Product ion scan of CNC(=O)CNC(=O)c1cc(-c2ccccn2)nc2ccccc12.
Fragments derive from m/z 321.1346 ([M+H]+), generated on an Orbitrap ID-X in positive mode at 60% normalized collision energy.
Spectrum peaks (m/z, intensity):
178.065 2
205.076 100
206.084 60
233.071 2
238.074 13
262.098 7
